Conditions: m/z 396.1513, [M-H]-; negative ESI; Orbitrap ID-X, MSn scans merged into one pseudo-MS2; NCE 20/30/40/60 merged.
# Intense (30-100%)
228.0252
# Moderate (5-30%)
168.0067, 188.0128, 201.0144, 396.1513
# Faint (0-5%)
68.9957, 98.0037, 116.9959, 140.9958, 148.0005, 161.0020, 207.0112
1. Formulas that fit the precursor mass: C17H21F6N3O (-0.8 ppm), C17H22ClF2N7 (-1.9 ppm), C12H24F5N5O2S (+3.7 ppm), C16H28FNO7S (+3.8 ppm); 52 CHNOPSFCl formulas within 5 ppm
2. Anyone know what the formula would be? C17H21F6N3O
3. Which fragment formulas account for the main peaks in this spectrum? 228.0252 C8H4F6N-; 188.0128 C8H2F4N-; 168.0067 C8HF3N-
4. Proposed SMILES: CN(C)C1CCCCC1NC(=O)Nc1cc(C(F)(F)F)cc(C(F)(F)F)c1
